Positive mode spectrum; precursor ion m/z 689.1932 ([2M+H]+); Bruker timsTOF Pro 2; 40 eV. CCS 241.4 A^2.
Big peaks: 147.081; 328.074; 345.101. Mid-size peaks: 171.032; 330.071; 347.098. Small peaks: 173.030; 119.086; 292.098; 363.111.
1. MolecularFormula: C18H17ClN2O3
2. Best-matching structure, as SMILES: Cc1cc2c(cc1C)C(C(=O)Nc1cc(C(N)=O)ccc1Cl)CO2
